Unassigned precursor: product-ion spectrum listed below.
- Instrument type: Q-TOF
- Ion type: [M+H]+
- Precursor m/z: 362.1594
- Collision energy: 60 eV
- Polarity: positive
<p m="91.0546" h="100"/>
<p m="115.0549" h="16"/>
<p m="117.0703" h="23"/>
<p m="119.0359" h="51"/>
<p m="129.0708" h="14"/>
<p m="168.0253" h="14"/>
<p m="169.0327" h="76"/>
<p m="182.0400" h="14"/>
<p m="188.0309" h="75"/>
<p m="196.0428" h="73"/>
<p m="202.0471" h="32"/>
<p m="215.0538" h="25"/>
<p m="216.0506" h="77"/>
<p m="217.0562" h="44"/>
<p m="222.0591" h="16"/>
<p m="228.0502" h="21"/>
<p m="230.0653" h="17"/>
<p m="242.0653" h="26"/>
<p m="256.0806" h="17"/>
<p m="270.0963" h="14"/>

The [M+H]+ assignment implies a neutral mass of 362.1594 - 1.0073 = 361.1521 Da.
Considering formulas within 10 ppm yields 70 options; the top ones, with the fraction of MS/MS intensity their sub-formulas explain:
C13H24FN7S2 +0.7 ppm, 90%
C18H18F3N5 +1.9 ppm, 100%
C20H24FNO2S +2.6 ppm, 100%
C15H25ClFN5S +5.0 ppm, 86%
C11H21FN9O2P -5.2 ppm, 84%
Tied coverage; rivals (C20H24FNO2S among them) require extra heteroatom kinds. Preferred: C18H18F3N5, +1.9 ppm, RDBE 11.
Formulas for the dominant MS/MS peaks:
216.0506 C7H5F3N5+, loss of C11H14
196.0428 C7H4F2N5+, loss of C11H15F
169.0327 C6H3F2N4+, loss of C12H16FN
119.0359 C5H3N4+, loss of C13H16F3N
91.0546 C7H7+, loss of C11H12F3N5; benzyl/tropylium
Possible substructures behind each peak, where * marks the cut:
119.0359 *c1nc(*)c2nc[nH]c2n1
91.0546 *Cc1ccccc1
Compound: FC(F)(F)c1nc(N2CCC(Cc3ccccc3)CC2)c2nc[nH]c2n1; Formula: C18H18F3N5
